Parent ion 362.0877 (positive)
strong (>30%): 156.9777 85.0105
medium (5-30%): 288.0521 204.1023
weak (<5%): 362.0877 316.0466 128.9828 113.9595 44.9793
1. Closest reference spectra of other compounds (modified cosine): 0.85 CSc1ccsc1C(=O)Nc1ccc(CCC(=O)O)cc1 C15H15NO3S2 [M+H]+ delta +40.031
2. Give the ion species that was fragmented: [M+H]+
3. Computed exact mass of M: 361.0806
4. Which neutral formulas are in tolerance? C13H12ClN9O2 (+0.5 ppm), C18H19NO3S2 (-0.6 ppm), C9H17ClFN5O7 (+1.0 ppm), C16H10F3N5O2 (+4.9 ppm); 55 CHNOPSFCl formulas within 5 ppm
5. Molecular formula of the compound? C18H19NO3S2
6. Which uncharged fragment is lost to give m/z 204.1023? C6H6OS2
7. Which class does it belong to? Amino acids, peptides, and analogues
8. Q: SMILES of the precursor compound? CCOC(=O)C1Cc2ccccc2CN1C(=O)c1ccc(SC)s1
9. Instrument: Orbitrap ID-X
10. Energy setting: NCE 15/20/60 merged
